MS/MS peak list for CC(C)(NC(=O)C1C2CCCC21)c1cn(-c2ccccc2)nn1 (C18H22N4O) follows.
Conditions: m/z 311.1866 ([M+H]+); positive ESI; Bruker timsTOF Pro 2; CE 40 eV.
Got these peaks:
msms = [
    (77.0388, 40),
    (81.0699, 6),
    (104.0498, 100),
    (109.0651, 9),
    (115.0548, 6),
    (117.0579, 5),
    (130.0655, 6),
    (143.0735, 71),
    (156.0814, 4),
    (157.0885, 11),
    (158.0969, 54),
    (186.1029, 6)
]
CCS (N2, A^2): 183.9
